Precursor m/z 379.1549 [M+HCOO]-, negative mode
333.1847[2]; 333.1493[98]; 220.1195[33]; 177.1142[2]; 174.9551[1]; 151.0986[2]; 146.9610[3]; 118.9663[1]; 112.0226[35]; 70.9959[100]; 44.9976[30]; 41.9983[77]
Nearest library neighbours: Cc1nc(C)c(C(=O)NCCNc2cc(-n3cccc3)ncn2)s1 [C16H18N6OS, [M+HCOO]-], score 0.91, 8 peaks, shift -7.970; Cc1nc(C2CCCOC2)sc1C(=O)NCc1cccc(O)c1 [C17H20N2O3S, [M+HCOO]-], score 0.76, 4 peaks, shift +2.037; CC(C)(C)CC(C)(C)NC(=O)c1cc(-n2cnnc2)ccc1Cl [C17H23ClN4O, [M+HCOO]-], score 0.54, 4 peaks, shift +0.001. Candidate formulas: C20H24F2S (+0.1 ppm), C15H22N6OS (-2.6 ppm), C15H28ClN2O2P (-3.0 ppm), C17H31ClS2 (+3.4 ppm); 23 CHNOPSFCl formulas within 5 ppm. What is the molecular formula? C15H22N6OS. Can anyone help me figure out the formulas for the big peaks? 333.1493 C15H21N6OS-; 220.1195 C10H14N5O-; 112.0226 C5H6NS-; 41.9983 CNO-. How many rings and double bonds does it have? 8. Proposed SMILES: CCNc1cc(NCCNC(=O)c2sc(C)nc2C)nc(C)n1. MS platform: Orbitrap ID-X, MSn scans merged into one pseudo-MS2. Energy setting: stepped or merged NCE 15/20/40/60.
